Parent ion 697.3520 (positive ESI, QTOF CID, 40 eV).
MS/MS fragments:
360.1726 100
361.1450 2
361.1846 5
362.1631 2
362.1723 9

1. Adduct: [2M+Na]+
2. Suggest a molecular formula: C17H27N3O2S
3. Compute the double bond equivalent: 6
